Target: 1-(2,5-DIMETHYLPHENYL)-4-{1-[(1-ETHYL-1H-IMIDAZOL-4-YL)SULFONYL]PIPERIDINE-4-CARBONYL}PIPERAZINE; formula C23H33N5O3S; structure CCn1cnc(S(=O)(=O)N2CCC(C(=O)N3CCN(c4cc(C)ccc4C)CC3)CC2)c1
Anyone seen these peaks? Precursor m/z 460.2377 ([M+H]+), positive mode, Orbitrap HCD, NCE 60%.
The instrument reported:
* 56.0494 : 71 <C3H6N+>
* 67.0541 : 91 <C5H7+>
* 82.0650 : 237 <C5H8N+>
* 83.0728 : 75 <C5H9N+>
* 100.0214 : 35 <C4H6NS+>
* 110.0600 : 86 <C6H8NO+>
* 111.0682 : 36 <C6H9NO+>
* 127.0325 : 204
* 133.0888 : 42 <C9H11N+>
* 143.0275 : 134 <C5H7N2OS+>
* 145.0431 : 113 <C5H9N2OS+>
* 148.1122 : 157 <C10H14N+>
* 159.0223 : 50 <C5H7N2O2S+>
* 176.0494 : 79
* 177.0333 : 1000
* 188.0492 : 757
* 189.1390 : 36 <C12H17N2+>
* 191.1546 : 283 <C12H19N2+>
* 242.0966 : 129
